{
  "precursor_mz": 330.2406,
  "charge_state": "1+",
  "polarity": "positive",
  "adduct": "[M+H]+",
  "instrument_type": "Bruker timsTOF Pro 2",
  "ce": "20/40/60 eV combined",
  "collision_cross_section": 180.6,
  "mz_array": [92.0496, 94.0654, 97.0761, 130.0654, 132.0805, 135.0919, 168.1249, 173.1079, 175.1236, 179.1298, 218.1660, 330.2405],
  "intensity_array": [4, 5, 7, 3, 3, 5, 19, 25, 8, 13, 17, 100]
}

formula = C17H27N7
smiles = C1(c2cccnc2)C(CN(C)Cc2nnnn2C(C)C)CCN1C
